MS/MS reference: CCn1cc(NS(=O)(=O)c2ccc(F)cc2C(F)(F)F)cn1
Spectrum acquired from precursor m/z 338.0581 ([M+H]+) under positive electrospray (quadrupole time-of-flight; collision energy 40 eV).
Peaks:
strong (>30%): 96.0560
medium (5-30%): 69.0451 84.0680 110.0716 111.0789
weak (<5%): 83.0603
Collision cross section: 169.4
